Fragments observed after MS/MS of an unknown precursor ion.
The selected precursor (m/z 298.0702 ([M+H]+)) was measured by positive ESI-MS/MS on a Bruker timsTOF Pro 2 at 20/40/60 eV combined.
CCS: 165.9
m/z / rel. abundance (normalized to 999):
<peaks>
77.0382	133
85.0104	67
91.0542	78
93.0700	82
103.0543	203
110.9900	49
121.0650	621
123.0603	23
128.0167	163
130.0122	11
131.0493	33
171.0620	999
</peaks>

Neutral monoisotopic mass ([M+H]+): 298.0702 - 1.0073 = 297.0629 Da
Mass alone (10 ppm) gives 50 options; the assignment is C14H13F2NO2S, error -2.0 ppm, RDBE 8.
Working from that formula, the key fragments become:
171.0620 C9H9F2O+, loss of C5H5NOS
128.0167 C5H6NOS+, loss of C9H8F2O
121.0650 C8H9O+, loss of C6H5F2NOS
110.9900 C5H3OS+, loss of C9H11F2NO
103.0543 C8H7+, loss of C6H7F2NO2S
93.0700 C7H9+, loss of C7H5F2NO2S
91.0542 C7H7+, loss of C7H7F2NO2S; benzyl/tropylium
85.0104 C4H5S+, loss of C10H9F2NO2
77.0382 C6H5+, loss of C8H9F2NO2S; phenyl
Assign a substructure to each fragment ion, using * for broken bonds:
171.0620 *C(C)c1ccc(OC(F)F)cc1
128.0167 *NC(=O)c1ccsc1
121.0650 *Oc1ccc(C(*)C)cc1
110.9900 *C(=O)c1ccsc1
The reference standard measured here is N-{1-[4-(difluoromethoxy)phenyl]ethyl}thiophene-3-carboxamide, C14H13F2NO2S, CC(NC(=O)c1ccsc1)c1ccc(OC(F)F)cc1.
Positional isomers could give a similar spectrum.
